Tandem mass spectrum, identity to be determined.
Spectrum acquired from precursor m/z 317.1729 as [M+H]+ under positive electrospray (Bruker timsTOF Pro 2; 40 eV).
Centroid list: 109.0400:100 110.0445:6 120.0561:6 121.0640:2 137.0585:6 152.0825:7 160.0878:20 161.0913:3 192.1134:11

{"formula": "C15H20N6O2", "smiles": "COC1CC(CNC(=O)c2cnn(C)c2)N(c2ccncn2)C1"}
